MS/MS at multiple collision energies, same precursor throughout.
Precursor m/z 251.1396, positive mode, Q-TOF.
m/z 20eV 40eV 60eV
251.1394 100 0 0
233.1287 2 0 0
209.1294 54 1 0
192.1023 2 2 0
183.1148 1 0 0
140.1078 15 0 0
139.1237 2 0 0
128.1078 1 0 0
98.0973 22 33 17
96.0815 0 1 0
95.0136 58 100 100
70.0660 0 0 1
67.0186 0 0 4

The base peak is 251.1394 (C13H19N2O3+) when the collision energy is low and 95.0136 (C5H3O2+) when it is high.
Adduct	[M+H]+
Fragments	209.1294 C11H17N2O2+, 140.1078 C8H14NO+, 98.0973 C6H12N+, 95.0136 C5H3O2+
Formula	C13H18N2O3
Smiles	C1CN(C(C)=O)CCC1CNC(=O)c1ccoc1
